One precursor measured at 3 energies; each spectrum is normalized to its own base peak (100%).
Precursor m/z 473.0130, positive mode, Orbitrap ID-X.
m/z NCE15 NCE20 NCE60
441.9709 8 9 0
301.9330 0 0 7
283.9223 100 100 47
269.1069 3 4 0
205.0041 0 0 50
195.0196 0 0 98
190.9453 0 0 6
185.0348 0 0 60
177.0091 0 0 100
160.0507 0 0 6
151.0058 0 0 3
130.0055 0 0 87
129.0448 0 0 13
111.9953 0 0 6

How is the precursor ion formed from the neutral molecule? [M+H]+
MS2 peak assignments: 283.9223 C9H4BrClN3O+, 185.0348 C10H5N2O2+, 129.0448 C8H5N2+
Formula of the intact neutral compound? C19H14BrClN6O2
Structural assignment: CNC(=O)c1cc(C#N)cc(C)c1NC(=O)c1cc(Br)nn1-c1ncccc1Cl
What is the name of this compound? Cyantraniliprole
